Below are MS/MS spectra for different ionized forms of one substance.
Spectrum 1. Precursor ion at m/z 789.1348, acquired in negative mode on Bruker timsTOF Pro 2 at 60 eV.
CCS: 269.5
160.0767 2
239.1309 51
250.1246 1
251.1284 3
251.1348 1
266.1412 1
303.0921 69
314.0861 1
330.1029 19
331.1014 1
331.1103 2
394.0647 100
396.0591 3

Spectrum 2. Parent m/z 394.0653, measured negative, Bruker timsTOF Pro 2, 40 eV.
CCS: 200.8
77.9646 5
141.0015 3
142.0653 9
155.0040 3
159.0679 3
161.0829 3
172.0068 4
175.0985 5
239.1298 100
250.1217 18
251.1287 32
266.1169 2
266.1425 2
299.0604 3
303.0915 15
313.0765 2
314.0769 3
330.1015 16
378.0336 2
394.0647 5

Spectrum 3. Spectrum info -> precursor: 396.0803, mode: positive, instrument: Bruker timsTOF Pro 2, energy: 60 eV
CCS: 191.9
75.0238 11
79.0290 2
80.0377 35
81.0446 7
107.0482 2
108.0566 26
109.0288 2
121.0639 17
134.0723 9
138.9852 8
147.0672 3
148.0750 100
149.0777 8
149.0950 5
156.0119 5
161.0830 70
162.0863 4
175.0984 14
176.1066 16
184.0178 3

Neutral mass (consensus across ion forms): 395.0710 from 789.1348 as [2M-H]-, 395.0726 from 394.0653 as [M-H]-, 395.0730 from 396.0803 as [M+H]+
- Top-ranked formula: C15H17N5O4S2
- Can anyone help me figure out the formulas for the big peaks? from the [M+H]+ precursor, 175.0984 C9H11N4+; 161.0830 C8H9N4+; 156.0119 C6H6NO2S+; 138.9852 C6H3O2S+; 75.0238 C6H3+
- Tentative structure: c1cc(S(N)(=O)=O)ccc1S(=O)(=O)Nc1ccc2nnc(C(C)C)n2c1
